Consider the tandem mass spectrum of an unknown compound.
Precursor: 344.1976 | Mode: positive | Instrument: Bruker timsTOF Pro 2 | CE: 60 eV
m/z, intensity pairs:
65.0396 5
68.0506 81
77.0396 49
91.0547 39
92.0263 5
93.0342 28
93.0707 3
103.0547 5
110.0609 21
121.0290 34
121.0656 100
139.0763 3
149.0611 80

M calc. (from [M+H]+): 344.1976 - 1.0073 = 343.1903 Da
Neutral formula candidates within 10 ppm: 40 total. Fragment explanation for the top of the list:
C12H25N9OS +0.1 ppm, 100%
C16H26FN3O4 -1.2 ppm, 100%
C19H25N3O3 +2.1 ppm, 100%
Candidate C19H25N3O3 preferred (+2.1 ppm, RDBE 9); candidates such as C12H25N9OS achieve the same coverage only with more heteroatom kinds.
Here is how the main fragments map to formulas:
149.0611 C9H9O2+, loss of C10H17N3O
121.0656 C8H9O+, loss of C11H17N3O2
121.0290 C7H5O2+, loss of C12H21N3O
110.0609 C6H8NO+, loss of C13H18N2O2
93.0342 C6H5O+, loss of C13H21N3O2
91.0547 C7H7+, loss of C12H19N3O3
77.0396 C6H5+, loss of C13H21N3O3; phenyl
68.0506 C4H6N+, loss of C15H20N2O3
65.0396 C5H5+, loss of C14H21N3O3
Structural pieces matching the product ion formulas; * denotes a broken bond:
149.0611 *C(=O)c1cccc(OCC)c1
121.0656 *c1cccc(OCC)c1
121.0290 *Oc1cccc(C(*)=O)c1
110.0609 *Cc1c(C)noc1C
Compound: 1-[(3,5-dimethyl-1,2-oxazol-4-yl)methyl]-4-(3-ethoxybenzoyl)piperazine. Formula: C19H25N3O3. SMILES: CCOc1cccc(C(=O)N2CCN(Cc3c(C)noc3C)CC2)c1.
